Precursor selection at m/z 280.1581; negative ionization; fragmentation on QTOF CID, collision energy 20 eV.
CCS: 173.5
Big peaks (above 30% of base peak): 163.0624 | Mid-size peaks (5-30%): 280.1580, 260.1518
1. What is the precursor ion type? [M-H]-
2. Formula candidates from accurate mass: C13H20FN5O (+0.7 ppm), C8H23N7O2S (+7.1 ppm), C13H23N5S (-7.3 ppm), C14H29Cl2N (-8.3 ppm), C15H23NO4 (+9.5 ppm); 13 CHNOPSFCl formulas within 10 ppm
3. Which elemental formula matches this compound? C13H20FN5O
4. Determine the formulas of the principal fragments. 260.1518 C13H18N5O-; 163.0624 C7H7N4O-
5. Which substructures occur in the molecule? urea, piperidine
6. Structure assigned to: N-[(3-cyclopropyl-1H-1,2,4-triazol-5-yl)methyl]-3-fluoro-3-methylpiperidine-1-carboxamide
7. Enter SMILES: CC1(F)CCCN(C(=O)NCc2nc(C3CC3)n[nH]2)C1
